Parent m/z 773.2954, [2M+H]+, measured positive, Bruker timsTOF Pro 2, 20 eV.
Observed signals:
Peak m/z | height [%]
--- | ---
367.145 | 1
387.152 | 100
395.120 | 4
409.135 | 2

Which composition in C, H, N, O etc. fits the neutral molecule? C21H20F2N2O3
What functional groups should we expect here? methoxy; urea; benzene ring
Putative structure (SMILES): COc1cc(CCNC(=O)Nc2cccc3ccccc23)ccc1OC(F)F
